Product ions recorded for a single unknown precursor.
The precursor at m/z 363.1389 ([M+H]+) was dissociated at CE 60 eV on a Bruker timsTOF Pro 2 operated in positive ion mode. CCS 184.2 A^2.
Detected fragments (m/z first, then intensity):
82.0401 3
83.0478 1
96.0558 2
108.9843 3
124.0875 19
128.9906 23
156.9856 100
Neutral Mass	362.1310
Precursor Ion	C18H21ClFN4O+
Formula	C18H20ClFN4O
Groups	amide; benzene ring; piperidine; aryl fluoride; aryl chloride
Smiles	Clc1cccc(C(=O)N2CCCCC2c2nnc3n2CCCC3)c1F
